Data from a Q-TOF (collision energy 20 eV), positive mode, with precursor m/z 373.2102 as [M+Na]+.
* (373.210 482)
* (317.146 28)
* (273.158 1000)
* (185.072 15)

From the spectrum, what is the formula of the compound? C19H30N2O4. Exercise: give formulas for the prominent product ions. 273.158 C14H22N2NaO2+. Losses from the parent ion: C5H8O2 (a Boc group, as isobutene + CO2) to 273.158. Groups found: amide, carbamate, furan. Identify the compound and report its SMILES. Cc1ccc(C(=O)NCC2(NC(=O)OC(C)(C)C)CCCCCC2)o1.
